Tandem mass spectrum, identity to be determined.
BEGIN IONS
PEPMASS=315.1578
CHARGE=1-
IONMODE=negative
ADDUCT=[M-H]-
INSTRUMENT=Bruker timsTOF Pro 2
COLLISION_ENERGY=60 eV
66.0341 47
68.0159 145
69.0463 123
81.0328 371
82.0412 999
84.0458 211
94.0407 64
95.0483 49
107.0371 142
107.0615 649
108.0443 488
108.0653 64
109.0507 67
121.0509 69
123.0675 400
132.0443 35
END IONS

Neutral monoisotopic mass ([M-H]-): 315.1578 + 1.0073 = 316.1651 Da
Formula: C15H20N6O2, +1.0 ppm, RDBE 9 (one of 31 candidates at 10 ppm).
Reading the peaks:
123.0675 C5H7N4-, loss of C10H12N2O2
121.0509 C5H5N4-, loss of C10H14N2O2
107.0615 C6H7N2-, loss of C9H12N4O2
94.0407 C4H4N3-, loss of C11H15N3O2
84.0458 C4H6NO-, loss of C11H13N5O
82.0412 C3H4N3-, loss of C12H15N3O2
69.0463 C3H5N2-, loss of C12H14N4O2
68.0159 C3H2NO-, loss of C12H17N5O
66.0341 C4H4N-, loss of C11H15N5O2
What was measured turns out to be CCn1cnnc1C1CN(C(=O)Nc2cncc(C)c2)CCO1, i.e. C15H20N6O2.
